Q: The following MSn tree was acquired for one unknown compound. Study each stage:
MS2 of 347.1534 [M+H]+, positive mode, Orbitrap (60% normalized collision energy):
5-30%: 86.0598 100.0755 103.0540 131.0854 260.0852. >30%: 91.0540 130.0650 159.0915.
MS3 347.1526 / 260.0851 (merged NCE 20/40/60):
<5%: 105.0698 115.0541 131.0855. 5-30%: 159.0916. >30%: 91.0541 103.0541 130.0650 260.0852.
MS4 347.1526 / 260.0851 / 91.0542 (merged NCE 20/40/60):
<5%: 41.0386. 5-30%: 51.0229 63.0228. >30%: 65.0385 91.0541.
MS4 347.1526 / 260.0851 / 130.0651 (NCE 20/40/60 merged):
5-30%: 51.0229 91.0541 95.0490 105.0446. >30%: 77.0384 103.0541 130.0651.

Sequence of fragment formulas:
C17H23N4O2S+, minus C4H9NO gives C13H14N3OS+, minus C6H7N3OS gives C7H7+
formula	C17H22N4O2S
name	4-methyl-5-(2-phenylethyl)-4H-1,2,4-triazol-3-yl2-(4-morpholinyl)-2-oxoethylsulfide
smiles	Cn1c(CCc2ccccc2)nnc1SCC(=O)N1CCOCC1
